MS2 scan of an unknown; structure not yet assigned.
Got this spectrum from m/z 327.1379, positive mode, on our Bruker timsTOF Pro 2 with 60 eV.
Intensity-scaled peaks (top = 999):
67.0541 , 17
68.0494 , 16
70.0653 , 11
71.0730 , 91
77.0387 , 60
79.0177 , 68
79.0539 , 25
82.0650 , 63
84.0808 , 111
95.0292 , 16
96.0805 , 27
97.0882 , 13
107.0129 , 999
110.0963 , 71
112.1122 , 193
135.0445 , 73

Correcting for [M+H]+, the parent compound comes out at 327.1379 - 1.0073 = 326.1306 Da.
Formula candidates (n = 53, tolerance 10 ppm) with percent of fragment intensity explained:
C13H16F2N6O2 +1.1 ppm, 100%
C15H22N2O4S +1.8 ppm, 100%
C8H17ClF2N10 +3.7 ppm, 100%
Tied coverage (C15H22N2O4S / C13H16F2N6O2). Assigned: C15H22N2O4S | +1.8 ppm | RDBE 6
Reading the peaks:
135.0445 C8H7O2+, loss of C7H16N2O2S
112.1122 C7H14N+, loss of C8H9NO4S
110.0963 C7H12N+, loss of C8H11NO4S
107.0129 C6H3O2+, loss of C9H20N2O2S
84.0808 C5H10N+, loss of C10H13NO4S
82.0650 C5H8N+, loss of C10H15NO4S
79.0177 C5H3O+, loss of C10H20N2O3S
77.0387 C6H5+, loss of C9H18N2O4S; phenyl
71.0730 C4H9N+, loss of C11H14NO4S
Bond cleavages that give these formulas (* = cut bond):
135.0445 *c1cccc2c1OCCO2
112.1122 *C1CCCC1N(C)C
110.0963 *C1CCCC1N(C)C
82.0650 *NC1CCCC1*
Hence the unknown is CN(C)C1CCCC1NS(=O)(=O)c1cccc2c1OCCO2, corresponding to C15H22N2O4S.
